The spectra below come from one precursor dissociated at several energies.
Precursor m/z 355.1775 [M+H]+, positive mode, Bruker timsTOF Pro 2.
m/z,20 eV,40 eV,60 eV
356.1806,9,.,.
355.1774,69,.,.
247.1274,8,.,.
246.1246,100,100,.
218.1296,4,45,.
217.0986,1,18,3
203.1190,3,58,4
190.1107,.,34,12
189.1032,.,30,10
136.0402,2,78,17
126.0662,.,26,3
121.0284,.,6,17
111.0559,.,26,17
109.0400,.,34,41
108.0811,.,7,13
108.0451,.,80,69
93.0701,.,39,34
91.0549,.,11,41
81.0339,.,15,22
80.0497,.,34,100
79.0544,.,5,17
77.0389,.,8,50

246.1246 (C13H16N3O2+) is most intense at low collision energy but is overtaken by 80.0497 (C5H6N+) at high collision energy.
Determine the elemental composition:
C19H22N4O3
Resolved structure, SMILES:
O=C(c1ocnc1C1CC1)N1CC2CCCC2(c2nnc(C3CC3)o2)C1
